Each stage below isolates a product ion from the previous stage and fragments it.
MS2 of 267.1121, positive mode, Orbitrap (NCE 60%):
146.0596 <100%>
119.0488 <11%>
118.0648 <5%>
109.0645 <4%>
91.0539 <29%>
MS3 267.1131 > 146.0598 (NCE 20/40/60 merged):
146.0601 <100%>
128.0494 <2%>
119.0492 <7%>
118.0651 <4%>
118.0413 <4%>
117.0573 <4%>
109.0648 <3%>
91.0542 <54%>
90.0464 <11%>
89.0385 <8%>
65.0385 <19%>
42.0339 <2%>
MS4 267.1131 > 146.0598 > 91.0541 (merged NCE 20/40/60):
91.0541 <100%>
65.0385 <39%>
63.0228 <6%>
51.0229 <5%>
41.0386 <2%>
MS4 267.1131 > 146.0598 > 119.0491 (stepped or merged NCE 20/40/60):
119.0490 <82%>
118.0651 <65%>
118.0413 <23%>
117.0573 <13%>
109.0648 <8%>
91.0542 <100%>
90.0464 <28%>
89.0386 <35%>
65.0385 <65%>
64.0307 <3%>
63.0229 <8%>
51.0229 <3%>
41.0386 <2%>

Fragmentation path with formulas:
C16H15N2O2+ -(C7H7NO)-> C9H8NO+ -(C2HNO)-> C7H7+
C16H15N2O2+ -(C7H7NO)-> C9H8NO+ -(CHN)-> C8H7O+
{"adduct": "[M+H]+", "formula": "C16H14N2O2", "smiles": "O=C(CN1Cc2ccccc2C1=O)Nc1ccccc1"}
